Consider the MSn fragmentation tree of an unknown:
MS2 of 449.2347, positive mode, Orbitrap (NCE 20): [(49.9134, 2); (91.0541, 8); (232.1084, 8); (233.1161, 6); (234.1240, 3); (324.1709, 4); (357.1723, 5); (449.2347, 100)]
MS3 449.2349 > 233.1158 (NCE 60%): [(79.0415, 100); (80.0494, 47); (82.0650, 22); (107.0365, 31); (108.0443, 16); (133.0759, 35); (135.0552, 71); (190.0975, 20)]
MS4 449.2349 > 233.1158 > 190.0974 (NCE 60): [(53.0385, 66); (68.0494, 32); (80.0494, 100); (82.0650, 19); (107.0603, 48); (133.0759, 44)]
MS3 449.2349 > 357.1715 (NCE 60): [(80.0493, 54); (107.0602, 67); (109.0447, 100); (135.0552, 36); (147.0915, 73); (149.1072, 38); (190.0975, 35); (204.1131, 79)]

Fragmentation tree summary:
C26H30FN4O2+ -(C14H15FN)-> C12H15N3O2+ -(C2H3O)-> C10H12N3O+
C26H30FN4O2+ -(C4H9FO)-> C22H21N4O+
Question: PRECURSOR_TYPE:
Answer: [M+H]+
Question: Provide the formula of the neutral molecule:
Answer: C26H29FN4O2
Question: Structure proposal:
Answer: CC(C)c1nc2c(c(=O)n1CC(=O)NCc1ccc(F)cc1)CCN(Cc1ccccc1)C2
